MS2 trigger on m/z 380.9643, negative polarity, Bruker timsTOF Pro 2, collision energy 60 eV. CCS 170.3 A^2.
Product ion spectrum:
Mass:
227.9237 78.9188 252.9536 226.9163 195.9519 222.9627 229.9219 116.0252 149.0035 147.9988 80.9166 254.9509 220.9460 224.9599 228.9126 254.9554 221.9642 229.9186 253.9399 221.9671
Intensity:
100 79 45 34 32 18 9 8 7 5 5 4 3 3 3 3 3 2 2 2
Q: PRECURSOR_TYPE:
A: [M-H]-
Q: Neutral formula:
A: C11H10BrF3N4OS
Q: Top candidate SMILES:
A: CC(Sc1nc2cc(Br)cnc2[nH]1)C(=O)NCC(F)(F)F
